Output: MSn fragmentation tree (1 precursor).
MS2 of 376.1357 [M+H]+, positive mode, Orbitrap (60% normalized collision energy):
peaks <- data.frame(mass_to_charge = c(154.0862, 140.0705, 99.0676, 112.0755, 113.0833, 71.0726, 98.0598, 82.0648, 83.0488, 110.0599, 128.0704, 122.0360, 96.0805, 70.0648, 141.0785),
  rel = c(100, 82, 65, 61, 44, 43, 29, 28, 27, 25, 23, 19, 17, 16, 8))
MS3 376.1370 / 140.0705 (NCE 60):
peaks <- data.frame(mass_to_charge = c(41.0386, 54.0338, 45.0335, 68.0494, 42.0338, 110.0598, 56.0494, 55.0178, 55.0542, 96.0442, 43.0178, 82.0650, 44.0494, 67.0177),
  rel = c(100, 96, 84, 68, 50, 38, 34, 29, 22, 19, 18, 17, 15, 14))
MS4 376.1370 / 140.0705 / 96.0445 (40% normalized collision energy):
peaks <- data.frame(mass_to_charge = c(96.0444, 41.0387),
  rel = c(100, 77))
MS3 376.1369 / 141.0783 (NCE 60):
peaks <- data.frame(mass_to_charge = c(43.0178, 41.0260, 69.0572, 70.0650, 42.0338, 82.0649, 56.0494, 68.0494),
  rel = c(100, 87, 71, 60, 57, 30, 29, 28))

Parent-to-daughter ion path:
C17H21F3NO5+, minus C10H11F3O3 gives C7H10NO2+, minus C2H4O gives C5H6NO+
C17H21F3NO5+, minus C10H10F3O3 gives C7H11NO2+
1. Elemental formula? C17H20F3NO5
2. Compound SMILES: O=C(COc1ccccc1OCC(F)(F)F)N1CCOCC12CCOC2
